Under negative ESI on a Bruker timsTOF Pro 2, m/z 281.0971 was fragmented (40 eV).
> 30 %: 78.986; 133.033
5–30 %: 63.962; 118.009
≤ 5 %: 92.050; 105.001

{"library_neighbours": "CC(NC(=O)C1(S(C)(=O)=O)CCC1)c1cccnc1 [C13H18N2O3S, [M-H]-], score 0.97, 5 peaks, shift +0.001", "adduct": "[M-H]-", "formula": "C13H18N2O3S", "fragments": "133.033 C5H9O2S-; 118.009 C4H6O2S-; 105.001 C3H5O2S-; 78.986 CH3O2S-; 63.962 O2S-", "rdbe": "6", "groups": "amide, sulfone, pyridine", "name": "1-methanesulfonyl-N-[(3-methylpyridin-4-yl)methyl]cyclobutane-1-carboxamide", "smiles": "Cc1cnccc1CNC(=O)C1(S(C)(=O)=O)CCC1"}
